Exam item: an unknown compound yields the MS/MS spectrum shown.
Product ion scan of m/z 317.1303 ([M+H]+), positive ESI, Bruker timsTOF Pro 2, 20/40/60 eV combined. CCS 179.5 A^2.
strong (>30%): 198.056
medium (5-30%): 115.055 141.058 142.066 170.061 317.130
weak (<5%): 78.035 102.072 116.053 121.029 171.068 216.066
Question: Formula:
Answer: C17H17FN2O3
Question: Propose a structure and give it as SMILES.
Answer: C1C(F)CN(C(=O)c2ccc(Oc3cccnc3)cc2)C1CO
Question: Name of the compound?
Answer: [(2S,4S)-4-fluoro-1-[4-(pyridin-3-yloxy)benzoyl]pyrrolidin-2-yl]methanol
